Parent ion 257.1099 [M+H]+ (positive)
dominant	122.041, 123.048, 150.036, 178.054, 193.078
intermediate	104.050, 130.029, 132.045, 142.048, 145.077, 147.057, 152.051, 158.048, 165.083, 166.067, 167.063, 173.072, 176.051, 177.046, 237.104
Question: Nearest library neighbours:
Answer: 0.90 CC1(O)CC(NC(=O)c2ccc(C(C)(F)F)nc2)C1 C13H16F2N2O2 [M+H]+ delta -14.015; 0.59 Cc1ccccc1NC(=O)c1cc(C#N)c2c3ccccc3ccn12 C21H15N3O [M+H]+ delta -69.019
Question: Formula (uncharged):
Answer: C12H14F2N2O2
Question: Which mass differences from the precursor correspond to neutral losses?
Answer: FH (hydrogen fluoride) to 237.104
Question: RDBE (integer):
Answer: 6
Question: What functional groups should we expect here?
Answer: amide, alcohol, pyridine
Question: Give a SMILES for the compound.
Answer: CC(F)(F)c1ccc(C(=O)NC2CC(O)C2)cn1
Question: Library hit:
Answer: 6-(1,1-difluoroethyl)-N-[(1s,3s)-3-hydroxycyclobutyl]pyridine-3-carboxamide
Question: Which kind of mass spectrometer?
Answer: Bruker timsTOF Pro 2
Question: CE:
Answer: 40 eV
Question: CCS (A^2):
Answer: 159.4
